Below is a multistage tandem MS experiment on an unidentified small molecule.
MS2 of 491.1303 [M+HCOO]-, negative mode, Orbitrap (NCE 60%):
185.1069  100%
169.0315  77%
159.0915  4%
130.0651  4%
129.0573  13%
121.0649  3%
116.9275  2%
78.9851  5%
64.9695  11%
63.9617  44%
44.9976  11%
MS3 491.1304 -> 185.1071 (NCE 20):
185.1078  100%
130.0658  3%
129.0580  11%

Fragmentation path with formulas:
C23H27N2O6S2- -(C11H14O6S2)-> C12H13N2-
Neutral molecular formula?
C22H26N2O4S2
Best-matching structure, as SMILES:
CCc1ccc(S(=O)(=O)C2CS(=O)(=O)CC2NCCc2c[nH]c3ccccc23)cc1
